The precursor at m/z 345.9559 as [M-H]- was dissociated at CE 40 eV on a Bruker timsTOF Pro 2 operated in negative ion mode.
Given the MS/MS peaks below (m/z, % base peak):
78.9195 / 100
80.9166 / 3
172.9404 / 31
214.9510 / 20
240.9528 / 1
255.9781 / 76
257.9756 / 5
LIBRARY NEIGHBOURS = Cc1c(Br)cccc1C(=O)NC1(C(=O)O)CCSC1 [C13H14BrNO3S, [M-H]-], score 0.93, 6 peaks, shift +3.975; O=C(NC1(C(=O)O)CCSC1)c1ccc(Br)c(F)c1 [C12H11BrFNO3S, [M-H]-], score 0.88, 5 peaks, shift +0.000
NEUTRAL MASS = 346.9627
FORMULA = C12H11BrFNO3S
PRECURSOR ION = C12H10BrFNO3S-
FRAGMENTS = 255.9781 C10H8BrFNO-, 172.9404 C6H3BrF-, 78.9195 Br-
DIAGNOSTIC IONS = 78.9195 = bromide
SMILES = O=C(NC1(C(=O)O)CCSC1)c1cc(F)cc(Br)c1
